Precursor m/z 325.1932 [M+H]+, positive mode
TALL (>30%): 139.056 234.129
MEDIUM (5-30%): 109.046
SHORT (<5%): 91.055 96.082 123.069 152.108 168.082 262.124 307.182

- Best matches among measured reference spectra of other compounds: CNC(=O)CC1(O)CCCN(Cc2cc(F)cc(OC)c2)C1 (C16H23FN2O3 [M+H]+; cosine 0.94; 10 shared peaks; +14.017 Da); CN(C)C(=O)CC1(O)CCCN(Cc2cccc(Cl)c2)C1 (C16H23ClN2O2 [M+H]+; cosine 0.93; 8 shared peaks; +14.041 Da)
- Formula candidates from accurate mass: C17H25FN2O3 (+3.1 ppm), C17H25F5 (-5.3 ppm), C10H22F2N8O2 (+7.9 ppm), C22H25FO (-9.3 ppm); 28 CHNOPSFCl formulas within 10 ppm
- Give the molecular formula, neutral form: C17H25FN2O3
- Structure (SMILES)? COc1cc(F)cc(CN2CCCC(O)(CC(=O)N(C)C)C2)c1
- Instrument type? Bruker timsTOF Pro 2
- Energy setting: 40 eV
- Collision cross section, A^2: 178.0
